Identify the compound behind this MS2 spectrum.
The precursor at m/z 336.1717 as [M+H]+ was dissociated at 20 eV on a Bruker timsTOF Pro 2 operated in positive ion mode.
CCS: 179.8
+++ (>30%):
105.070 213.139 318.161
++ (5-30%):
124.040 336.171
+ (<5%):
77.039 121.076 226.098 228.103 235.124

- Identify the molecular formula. C20H21N3O2
- Resolved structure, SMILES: Cc1cc(CC(=O)Nc2ccccc2NCc2ccccc2C)no1
